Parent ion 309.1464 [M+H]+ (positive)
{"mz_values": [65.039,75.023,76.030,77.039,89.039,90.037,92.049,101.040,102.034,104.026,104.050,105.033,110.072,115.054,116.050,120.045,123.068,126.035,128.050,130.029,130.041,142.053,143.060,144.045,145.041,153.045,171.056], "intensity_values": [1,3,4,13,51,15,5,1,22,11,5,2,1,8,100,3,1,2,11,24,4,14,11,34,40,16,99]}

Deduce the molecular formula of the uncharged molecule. C16H16N6O
Which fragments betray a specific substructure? 77.039 = phenyl
Annotated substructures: amide; benzene ring; pyrazole
What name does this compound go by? 1-(2-{3-methyl-5H,6H,7H,8H-[1,2,4]triazolo[4,3-a]pyrazine-7-carbonyl}phenyl)-1H-pyrazole
Deduced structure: Cc1nnc2n1CCN(C(=O)c1ccccc1-n1cccn1)C2
Instrument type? Bruker timsTOF Pro 2
Energy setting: 60 eV
Collision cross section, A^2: 165.1
